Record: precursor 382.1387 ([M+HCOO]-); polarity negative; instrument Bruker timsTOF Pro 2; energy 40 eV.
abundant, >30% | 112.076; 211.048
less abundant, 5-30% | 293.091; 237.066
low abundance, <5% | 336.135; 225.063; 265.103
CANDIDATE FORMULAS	C13H24ClN3O5 (+0.1 ppm), C17H18F3N3O (+0.9 ppm), C9H22F3N5O3S (+2.8 ppm), C7H19F4N9S (-4.5 ppm), C10H21FN7O3P (-6.7 ppm); 51 CHNOPSFCl formulas within 10 ppm
FORMULA	C17H18F3N3O
PRECURSOR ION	C18H19F3N3O3-
GROUPS	amide; benzene ring; pyridine; pyrrolidine; trifluoromethyl
SMILES	c1cnc2cc(C(F)(F)F)ccc2c1N1CCC(C)(C(=O)NC)C1
NAME	N,3-dimethyl-1-[7-(trifluoromethyl)quinolin-4-yl]pyrrolidine-3-carboxamide
